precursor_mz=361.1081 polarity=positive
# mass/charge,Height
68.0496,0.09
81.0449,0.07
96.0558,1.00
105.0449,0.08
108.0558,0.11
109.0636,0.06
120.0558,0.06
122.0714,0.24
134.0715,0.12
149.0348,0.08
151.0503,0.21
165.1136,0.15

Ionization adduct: [M+H]+. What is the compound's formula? C15H16N6O3S. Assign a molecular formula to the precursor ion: C15H17N6O3S+. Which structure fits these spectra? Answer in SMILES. O=c1[nH]c2ccc(S(=O)(=O)N3CCN(c4cccnn4)CC3)cc2[nH]1. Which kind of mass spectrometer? Orbitrap ID-X. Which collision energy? NCE 60%.
